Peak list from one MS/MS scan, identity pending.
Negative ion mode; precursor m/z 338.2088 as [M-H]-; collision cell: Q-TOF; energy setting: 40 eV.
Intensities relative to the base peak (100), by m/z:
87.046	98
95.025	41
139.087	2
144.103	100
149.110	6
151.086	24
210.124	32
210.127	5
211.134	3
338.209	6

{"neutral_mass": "339.2158", "precursor_ion": "C17H28N3O4-", "fragments": "210.124 C10H16N3O2-, 151.086 C8H11N2O-, 149.110 C9H13N2-, 144.103 C7H14NO2-, 95.025 C4H3N2O-, 87.046 C4H7O2-", "formula": "C17H29N3O4", "rdbe": "5", "groups": "carboxylic acid, amide", "smiles": "CC(C)(C)c1noc(CCCC(=O)NC(C)(C)C(C)(C)C(=O)O)n1", "name": "3-[4-(3-tert-butyl-1,2,4-oxadiazol-5-yl)butanamido]-2,2,3-trimethylbutanoic acid"}
